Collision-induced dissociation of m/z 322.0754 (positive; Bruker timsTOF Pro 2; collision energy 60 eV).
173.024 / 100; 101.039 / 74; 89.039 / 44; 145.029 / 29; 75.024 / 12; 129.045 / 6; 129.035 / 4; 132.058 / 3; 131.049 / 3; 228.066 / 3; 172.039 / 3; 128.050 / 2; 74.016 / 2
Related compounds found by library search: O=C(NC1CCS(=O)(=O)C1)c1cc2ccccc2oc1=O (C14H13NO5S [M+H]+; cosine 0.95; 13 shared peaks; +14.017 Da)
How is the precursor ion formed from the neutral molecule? [M+H]+
Anyone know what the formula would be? C15H15NO5S
Peak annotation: 173.024 C10H5O3+, 145.029 C9H5O2+, 131.049 C9H7O+, 129.035 C9H5O+, 101.039 C8H5+
Functional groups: amide; sulfone; benzene ring
Inferred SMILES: c1ccc2oc(=O)c(C(=O)NC3(C)CCS(=O)(=O)C3)cc2c1
